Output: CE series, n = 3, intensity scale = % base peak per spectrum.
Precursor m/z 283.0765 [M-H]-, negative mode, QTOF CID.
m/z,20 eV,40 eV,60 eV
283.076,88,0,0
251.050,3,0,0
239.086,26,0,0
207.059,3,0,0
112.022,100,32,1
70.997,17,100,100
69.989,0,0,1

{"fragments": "239.086 C11H15N2O2S-; 112.022 C5H6NS-", "formula": "C12H16N2O4S", "name": "1-(2,4-dimethyl-1,3-thiazole-5-carbonyl)-3-methoxypyrrolidine-3-carboxylic acid", "smiles": "COC1(C(=O)O)CCN(C(=O)c2sc(C)nc2C)C1"}
